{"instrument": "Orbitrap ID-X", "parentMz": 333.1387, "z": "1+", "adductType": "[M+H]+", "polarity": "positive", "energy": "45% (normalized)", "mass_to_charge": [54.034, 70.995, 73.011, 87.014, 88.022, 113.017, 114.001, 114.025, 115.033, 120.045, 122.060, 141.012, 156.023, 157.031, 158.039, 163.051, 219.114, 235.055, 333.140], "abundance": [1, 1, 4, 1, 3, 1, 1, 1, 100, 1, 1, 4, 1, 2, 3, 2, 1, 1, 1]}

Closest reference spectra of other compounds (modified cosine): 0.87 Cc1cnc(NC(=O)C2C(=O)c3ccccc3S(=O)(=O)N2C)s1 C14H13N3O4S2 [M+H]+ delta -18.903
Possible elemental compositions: C11H23F2N2O5P (+0.5 ppm), C10H19F3N4O5 (+2.0 ppm), C16H20N4O2S (+2.2 ppm); 30 CHNOPSFCl formulas within 5 ppm
Candidate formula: C16H20N4O2S
Structure, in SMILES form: CCCCOc1ccc(C=NNC(=O)c2sc(N)nc2C)cc1
